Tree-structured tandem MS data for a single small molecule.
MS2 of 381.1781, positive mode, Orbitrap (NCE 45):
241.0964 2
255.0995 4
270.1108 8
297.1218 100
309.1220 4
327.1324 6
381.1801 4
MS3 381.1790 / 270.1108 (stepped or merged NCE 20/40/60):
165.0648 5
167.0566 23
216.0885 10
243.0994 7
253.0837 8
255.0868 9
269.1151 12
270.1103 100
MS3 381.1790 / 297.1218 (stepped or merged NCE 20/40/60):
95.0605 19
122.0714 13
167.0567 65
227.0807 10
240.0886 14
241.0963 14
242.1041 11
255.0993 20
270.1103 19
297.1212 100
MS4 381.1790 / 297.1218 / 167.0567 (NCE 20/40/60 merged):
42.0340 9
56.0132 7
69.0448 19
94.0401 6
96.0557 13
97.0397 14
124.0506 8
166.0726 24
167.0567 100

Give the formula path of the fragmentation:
C18H21N8O2+, minus C5H8O gives C13H13N8O+
{"adduct": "[M+H]+", "formula": "C18H20N8O2", "class": "Purines and purine derivatives", "smiles": "C1COCCC1n1c(=O)n(C)c2cnc(Nc3cn4ncnc4cc3C)nc21"}
